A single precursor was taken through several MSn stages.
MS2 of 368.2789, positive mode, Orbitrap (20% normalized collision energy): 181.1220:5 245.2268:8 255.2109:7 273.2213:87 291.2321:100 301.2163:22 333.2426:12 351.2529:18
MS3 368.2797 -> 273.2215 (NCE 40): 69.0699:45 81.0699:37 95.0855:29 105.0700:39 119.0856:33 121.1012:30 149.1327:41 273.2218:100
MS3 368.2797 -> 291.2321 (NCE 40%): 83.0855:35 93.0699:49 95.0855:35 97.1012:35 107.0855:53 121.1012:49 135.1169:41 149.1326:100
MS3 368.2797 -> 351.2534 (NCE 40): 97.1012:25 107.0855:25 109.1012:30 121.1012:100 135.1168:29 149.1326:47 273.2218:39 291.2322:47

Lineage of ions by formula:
C21H38NO4+ -(C2H9NO3)-> C19H29O+
C21H38NO4+ -(C2H7NO2)-> C19H31O2+
C21H38NO4+ -(H3N)-> C21H35O4+
adduct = [M+NH4]+
formula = C21H34O4
smiles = C=C1CCC2C(C)(C(=O)OC)CCCC2(C)C1CCC(C)CC(=O)O
name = 1-Naphthalenepentanoic acid, decahydro-5-(methoxycarbonyl)-beta,5,8a-trimethyl-2-methylene-
